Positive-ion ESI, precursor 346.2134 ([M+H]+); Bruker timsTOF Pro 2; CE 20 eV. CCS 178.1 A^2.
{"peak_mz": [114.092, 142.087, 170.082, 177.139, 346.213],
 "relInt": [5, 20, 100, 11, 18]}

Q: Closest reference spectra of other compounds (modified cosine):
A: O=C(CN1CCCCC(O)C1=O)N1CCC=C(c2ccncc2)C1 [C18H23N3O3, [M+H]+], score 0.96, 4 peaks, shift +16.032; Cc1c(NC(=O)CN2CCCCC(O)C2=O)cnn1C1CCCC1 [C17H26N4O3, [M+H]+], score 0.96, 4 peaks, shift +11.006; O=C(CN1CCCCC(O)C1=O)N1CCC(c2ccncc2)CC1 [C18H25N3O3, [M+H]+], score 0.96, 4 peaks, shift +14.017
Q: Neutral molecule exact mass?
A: 345.2052
Q: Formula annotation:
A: C19H27N3O3
Q: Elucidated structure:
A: Cc1cccc(N2CCN(C(=O)CN3CCCCC(O)C3=O)CC2)c1
